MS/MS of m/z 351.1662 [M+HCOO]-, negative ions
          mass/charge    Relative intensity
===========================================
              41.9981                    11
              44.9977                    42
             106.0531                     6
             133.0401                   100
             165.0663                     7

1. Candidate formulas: C10H23ClN8O (-1.1 ppm), C15H22N4O3 (-3.9 ppm), C13H21F3N4O (+4.1 ppm), C11H18N10O (+4.9 ppm); 11 CHNOPSFCl formulas within 5 ppm
2. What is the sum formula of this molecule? C15H22N4O3
3. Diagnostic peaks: 41.9981 = cyanate
4. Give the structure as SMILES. CNC1(CNC(=O)Nc2cccc(NC(=O)OC)c2)CCC1
5. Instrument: Orbitrap ID-X
6. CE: NCE 60%
